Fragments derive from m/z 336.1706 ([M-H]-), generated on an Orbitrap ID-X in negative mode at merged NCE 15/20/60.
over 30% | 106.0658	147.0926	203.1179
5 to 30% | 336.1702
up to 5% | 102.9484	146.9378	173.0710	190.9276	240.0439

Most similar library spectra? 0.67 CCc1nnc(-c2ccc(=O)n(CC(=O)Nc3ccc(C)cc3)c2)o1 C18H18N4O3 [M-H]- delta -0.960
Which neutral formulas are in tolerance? C17H27ClF3N (-1.6 ppm), C14H28ClN3O4 (+3.1 ppm), C20H23N3O2 (-3.4 ppm); 15 CHNOPSFCl formulas within 5 ppm
Which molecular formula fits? C20H23N3O2
Fragmentation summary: 203.1179 C12H15N2O-; 147.0926 C9H11N2-; 106.0658 C7H8N-
Q: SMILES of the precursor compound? CCC(=O)N1CCCc2ccc(NC(=O)Nc3cccc(C)c3)cc21
